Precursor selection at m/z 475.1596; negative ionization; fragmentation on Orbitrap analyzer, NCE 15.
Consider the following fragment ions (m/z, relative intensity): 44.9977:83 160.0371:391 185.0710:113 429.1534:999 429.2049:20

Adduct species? [M+HCOO]-. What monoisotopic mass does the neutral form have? 430.1617. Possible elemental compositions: C27H24ClFN2 (+0.4 ppm), C22H21F3N4O2 (-0.6 ppm), C16H26N6O6S (-4.8 ppm); 92 CHNOPSFCl formulas within 5 ppm. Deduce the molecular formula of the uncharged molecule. C22H21F3N4O2. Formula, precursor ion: C23H22F3N4O4-. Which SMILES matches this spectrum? Cc1ccc(-c2ccc(=O)n(CCCNC(=O)Nc3cccc(C(F)(F)F)c3)n2)cc1.
